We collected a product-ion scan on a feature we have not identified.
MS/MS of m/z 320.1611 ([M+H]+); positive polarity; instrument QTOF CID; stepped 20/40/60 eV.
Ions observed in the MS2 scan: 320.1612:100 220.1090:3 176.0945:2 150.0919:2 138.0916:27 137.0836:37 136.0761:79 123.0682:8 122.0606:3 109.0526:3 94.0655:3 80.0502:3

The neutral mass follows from [M+H]+ as 320.1611 - 1.0073 = 319.1538 Da.
For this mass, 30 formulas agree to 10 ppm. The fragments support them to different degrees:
C9H21N9O2S -0.2 ppm, 99%
C16H21N3O4 +1.9 ppm, 100%
C10H22N7O3P +5.2 ppm, 100%
C14H18FN7O -5.8 ppm, 98%
C9H18FN9O3 +6.8 ppm, 100%
Rather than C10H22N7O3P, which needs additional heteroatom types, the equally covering C16H21N3O4 is selected (+1.9 ppm, RDBE 8).
What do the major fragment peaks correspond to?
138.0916 C8H12NO+, loss of C8H10N2O3
137.0836 C8H11NO+, loss of C8H11N2O3
136.0761 C8H10NO+, loss of C8H12N2O3
123.0682 C7H9NO+, loss of C9H13N2O3
80.0502 C5H6N+, loss of C11H16N2O4
Structure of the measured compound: 2-ethyl-3-{[5-(3-methoxyoxolan-3-yl)-1,3,4-oxadiazol-2-yl]methoxy}-6-methylpyridine, C16H21N3O4, CCc1nc(C)ccc1OCc1nnc(C2(OC)CCOC2)o1.
